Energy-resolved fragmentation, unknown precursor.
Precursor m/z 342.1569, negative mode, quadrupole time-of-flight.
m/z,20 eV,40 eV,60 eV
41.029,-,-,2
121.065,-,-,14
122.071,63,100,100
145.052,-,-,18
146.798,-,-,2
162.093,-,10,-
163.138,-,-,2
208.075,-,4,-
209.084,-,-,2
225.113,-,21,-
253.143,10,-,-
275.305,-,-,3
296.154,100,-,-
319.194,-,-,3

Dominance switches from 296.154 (C16H18N5O-) to 122.071 (C6H8N3-) across the collision energy range.
- Which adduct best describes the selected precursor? [M+HCOO]-
- Major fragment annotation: 296.154 C16H18N5O-; 225.113 C13H13N4-; 162.093 C10H12NO-; 122.071 C6H8N3-; 121.065 C8H9O-
- Which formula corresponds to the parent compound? C16H19N5O
- Resolved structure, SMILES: NC(=O)C(c1ccccc1)N1CCn2c(nnc2C2CC2)C1
